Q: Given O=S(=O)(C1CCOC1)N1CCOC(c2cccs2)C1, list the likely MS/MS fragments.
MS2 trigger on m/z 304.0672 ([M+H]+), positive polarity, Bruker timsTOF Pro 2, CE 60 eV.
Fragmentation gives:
Tall (30-100%): 97.0099,109.0114,138.0371,164.0511,171.1012
Medium (5-30%): 98.0941,210.1065
